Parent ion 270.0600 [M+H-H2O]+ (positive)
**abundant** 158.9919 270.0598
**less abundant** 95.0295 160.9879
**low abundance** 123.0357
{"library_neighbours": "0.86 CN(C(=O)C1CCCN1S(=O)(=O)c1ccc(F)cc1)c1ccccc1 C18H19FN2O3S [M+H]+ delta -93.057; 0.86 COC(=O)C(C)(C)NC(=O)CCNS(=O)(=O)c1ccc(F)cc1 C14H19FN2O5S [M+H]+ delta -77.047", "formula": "C12H14FNO4S", "precursor_ion": "C12H13FNO3S+", "fragments": "158.9919 C6H4FO2S+, 123.0357 C3H9NO2S+, 95.0295 C6H4F+", "rdbe": "6", "groups": "carboxylic acid; sulfonamide; benzene ring; aryl fluoride", "smiles": "O=C(O)C1CCC(NS(=O)(=O)c2ccc(F)cc2)C1", "instrument": "Bruker timsTOF Pro 2", "collision_energy": "20 eV", "ccs": "154.0"}
